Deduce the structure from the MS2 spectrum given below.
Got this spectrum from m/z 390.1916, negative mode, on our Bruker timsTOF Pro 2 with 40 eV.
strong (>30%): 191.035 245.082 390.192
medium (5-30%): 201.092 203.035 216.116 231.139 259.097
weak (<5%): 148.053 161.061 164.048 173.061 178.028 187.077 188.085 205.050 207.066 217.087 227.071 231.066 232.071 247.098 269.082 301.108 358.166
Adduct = [M-H]-
Neutral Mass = 391.1995
Formula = C21H29NO6
Groups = lactone; amide; phenol; alcohol; methoxy; benzene ring
Smiles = COc1c(C)c2c(c(O)c1CC=C(C)CCC(=O)NCC(C)(C)O)C(=O)OC2
